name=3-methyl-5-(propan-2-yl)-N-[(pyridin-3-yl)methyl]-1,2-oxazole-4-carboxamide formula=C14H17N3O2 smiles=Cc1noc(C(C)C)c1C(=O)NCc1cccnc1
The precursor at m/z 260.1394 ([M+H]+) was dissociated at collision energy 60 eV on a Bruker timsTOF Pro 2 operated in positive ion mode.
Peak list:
mz[65.039] = 6; mz[67.042] = 4; mz[78.034] = 3; mz[79.042] = 6; mz[80.049] = 22; mz[82.029] = 10; mz[92.050] = 29; mz[93.058] = 100; mz[107.061] = 18; mz[119.061] = 3; mz[135.056] = 22
Ion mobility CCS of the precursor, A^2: 170.0
